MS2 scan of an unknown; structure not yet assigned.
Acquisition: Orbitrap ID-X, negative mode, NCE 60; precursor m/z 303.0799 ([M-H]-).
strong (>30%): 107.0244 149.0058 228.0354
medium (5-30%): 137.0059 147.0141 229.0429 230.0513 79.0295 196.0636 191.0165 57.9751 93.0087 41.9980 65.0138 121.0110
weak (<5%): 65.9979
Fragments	229.0429 C12H9N2OS-, 228.0354 C12H8N2OS-, 149.0058 C8H5OS-, 137.0059 C7H5OS-, 107.0244 C5H3N2O-
Neutral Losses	C3H6O2 (C3H6O2 (methyl acetate or propionic acid)) to 229.0429
Diagnostic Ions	41.9980 = cyanate
Formula	C15H16N2O3S
Rdbe	9
Smiles	CCOC(=O)C(Sc1nc(=O)cc(C)[nH]1)c1ccccc1
Name	ETHYL 2-[(4-HYDROXY-6-METHYLPYRIMIDIN-2-YL)SULFANYL]-2-PHENYLACETATE
